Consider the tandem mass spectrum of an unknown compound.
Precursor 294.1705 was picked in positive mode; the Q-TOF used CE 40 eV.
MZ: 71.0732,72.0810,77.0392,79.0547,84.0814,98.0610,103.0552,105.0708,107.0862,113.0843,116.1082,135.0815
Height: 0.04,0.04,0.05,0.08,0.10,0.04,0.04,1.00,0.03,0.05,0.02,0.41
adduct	[M+H]+
formula	C16H23NO4
groups	ester, amide, methoxy, benzene ring
smiles	COC(=O)C(NC(=O)COc1c(C)cccc1C)C(C)C
